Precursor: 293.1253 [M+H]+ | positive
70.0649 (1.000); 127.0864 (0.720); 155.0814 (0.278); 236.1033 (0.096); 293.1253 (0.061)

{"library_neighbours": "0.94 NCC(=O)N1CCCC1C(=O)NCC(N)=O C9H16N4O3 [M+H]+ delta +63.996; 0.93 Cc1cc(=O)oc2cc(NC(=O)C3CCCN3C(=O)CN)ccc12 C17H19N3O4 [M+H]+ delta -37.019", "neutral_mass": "292.1172", "formula": "C13H16N4O4", "smiles": "NCC(=O)N1CCCC1C(=O)Nc1ccc([N+](=O)[O-])cc1", "name": "Glycyl-N-(4-nitrophenyl)-L-prolinamide", "instrument": "Orbitrap ID-X", "collision_energy": "stepped or merged NCE 15/20/60"}
